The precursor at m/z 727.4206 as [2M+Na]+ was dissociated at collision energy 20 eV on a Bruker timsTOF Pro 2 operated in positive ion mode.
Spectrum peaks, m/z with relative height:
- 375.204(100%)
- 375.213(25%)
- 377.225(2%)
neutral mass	352.2151
formula	C22H28N2O2
fragments	375.204 C22H28N2NaO2+
